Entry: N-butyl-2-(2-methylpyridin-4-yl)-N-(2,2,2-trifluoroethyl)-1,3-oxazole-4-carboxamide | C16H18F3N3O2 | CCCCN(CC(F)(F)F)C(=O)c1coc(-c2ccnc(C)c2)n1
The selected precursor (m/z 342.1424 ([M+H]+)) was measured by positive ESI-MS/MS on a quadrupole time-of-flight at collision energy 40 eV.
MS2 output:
93.058:0.42 119.061:0.33
121.053:0.09 133.077:0.12
149.072:0.09 160.064:0.13
161.071:0.09 174.067:0.05
177.067:0.04 188.082:0.03
216.078:0.08 266.074:0.03
284.065:0.05 286.081:0.83
322.137:0.02 342.143:1.00
Collision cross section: 184.3
